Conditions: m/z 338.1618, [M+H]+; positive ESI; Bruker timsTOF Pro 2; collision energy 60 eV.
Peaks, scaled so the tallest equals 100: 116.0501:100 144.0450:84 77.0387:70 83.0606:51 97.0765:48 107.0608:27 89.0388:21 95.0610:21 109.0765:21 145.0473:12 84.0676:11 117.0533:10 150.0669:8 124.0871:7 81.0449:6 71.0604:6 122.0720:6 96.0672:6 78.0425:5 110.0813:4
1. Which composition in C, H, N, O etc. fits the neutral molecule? C18H19N5O2
2. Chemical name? 2-(1-methyl-1H-imidazol-2-yl)-1-(3-phenyl-1,2-oxazole-5-carbonyl)piperazine
3. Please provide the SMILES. Cn1ccnc1C1CNCCN1C(=O)c1cc(-c2ccccc2)no1
